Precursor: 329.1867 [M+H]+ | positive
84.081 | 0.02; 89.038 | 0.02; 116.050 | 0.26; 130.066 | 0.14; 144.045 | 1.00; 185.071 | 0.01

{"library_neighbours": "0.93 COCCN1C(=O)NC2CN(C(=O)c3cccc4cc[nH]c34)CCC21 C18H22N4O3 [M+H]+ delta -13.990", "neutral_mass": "328.1787", "formula": "C19H24N2O3", "fragments": "144.045 C9H6NO+; 116.050 C8H6N+", "smiles": "O=C(c1cccc2cc[nH]c12)N1CCC(OCC2CCCO2)CC1", "instrument": "Bruker timsTOF Pro 2", "collision_energy": "40 eV", "ccs": "174.0"}
